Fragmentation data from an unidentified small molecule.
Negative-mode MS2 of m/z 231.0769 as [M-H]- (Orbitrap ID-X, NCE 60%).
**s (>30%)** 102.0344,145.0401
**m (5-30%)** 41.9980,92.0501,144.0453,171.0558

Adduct [M-H]- -> M = 231.0769 + 1.0073 = 232.0842 Da
5 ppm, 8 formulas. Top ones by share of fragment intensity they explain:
C7H13ClN6O +1.0 ppm, 62%
C6H13N6O2P +1.8 ppm, 100%
C12H12N2O3 -2.7 ppm, 100%
Rather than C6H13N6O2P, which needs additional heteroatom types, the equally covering C12H12N2O3 is selected (-2.7 ppm, RDBE 8).
Identify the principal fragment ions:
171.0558 C10H7N2O-, loss of acetic acid (C2H4O2)
145.0401 C8H5N2O-, loss of C4H6O2
144.0453 C9H6NO-, loss of C3H5NO2
41.9980 CNO-, loss of C11H11NO2; cyanate
Assign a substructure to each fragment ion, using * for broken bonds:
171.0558 *Cc1nc2ccccc2c(=O)n1C
145.0401 *c1nc2ccccc2c(=O)n1*
These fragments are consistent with 3-(3-methyl-4-oxo-3,4-dihydroquinazolin-2-yl)propanoic acid, C12H12N2O3 (C(Cc1nc2ccccc2c(=O)n1C)C(=O)O).
